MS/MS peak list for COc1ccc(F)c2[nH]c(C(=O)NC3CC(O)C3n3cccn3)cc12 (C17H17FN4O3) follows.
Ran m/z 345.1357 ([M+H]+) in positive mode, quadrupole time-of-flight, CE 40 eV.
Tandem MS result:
192.0460 (100, C10H7FNO2+), 164.0513 (69, C9H7FNO+), 137.0404 (16), 154.0984 (15), 69.0456 (2, C3H5N2+)
CCS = 183.4
